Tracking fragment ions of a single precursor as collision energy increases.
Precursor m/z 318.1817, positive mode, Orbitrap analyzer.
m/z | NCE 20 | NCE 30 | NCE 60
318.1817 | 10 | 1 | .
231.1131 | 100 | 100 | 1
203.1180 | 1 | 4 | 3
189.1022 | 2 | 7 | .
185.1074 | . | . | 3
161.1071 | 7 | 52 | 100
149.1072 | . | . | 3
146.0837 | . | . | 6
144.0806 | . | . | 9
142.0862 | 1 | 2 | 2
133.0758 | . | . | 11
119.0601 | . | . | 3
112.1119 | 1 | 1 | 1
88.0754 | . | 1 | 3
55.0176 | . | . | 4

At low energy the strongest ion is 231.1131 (C13H15N2O2+), but at high energy 161.1071 (C10H13N2+) outgrows it.
Give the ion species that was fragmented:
[M+H]+
Which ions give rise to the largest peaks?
231.1131 C13H15N2O2+, 161.1071 C10H13N2+, 133.0758 C8H9N2+
Anyone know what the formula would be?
C17H23N3O3
Please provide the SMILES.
N1(C(=O)CCN2C(=O)C(C)(C)Nc3ccccc32)CCOCC1
